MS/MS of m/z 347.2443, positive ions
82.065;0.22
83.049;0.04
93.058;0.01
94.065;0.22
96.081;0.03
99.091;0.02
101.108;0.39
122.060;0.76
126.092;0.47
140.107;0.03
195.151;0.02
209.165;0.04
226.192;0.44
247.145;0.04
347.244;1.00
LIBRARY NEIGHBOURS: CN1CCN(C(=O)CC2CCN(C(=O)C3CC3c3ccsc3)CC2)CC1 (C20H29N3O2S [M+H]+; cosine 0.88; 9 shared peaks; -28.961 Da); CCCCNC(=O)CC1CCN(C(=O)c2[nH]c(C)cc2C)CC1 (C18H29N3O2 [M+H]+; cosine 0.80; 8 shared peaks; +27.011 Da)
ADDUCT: [M+H]+
CANDIDATE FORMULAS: C19H30N4O2 (+0.4 ppm), C12H30N10S (-1.6 ppm), C19H38OS2 (+1.8 ppm), C14H30F4N4O (+4.2 ppm), C17H29F3N4 (+7.5 ppm); 15 CHNOPSFCl formulas within 10 ppm
FORMULA: C19H30N4O2
FRAGMENTS: 226.192 C12H24N3O+; 209.165 C12H21N2O+; 126.092 C7H12NO+; 122.060 C7H8NO+; 101.108 C5H13N2+; 94.065 C6H8N+; 83.049 C5H7O+; 82.065 C5H8N+
RDBE: 7
SMILES: Cc1ccc(O)c(CN2CCC(CC(=O)N3CCN(C)CC3)CC2)n1
INSTRUMENT: Bruker timsTOF Pro 2
COLLISION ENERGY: stepped 20/40/60 eV
CCS: 190.8
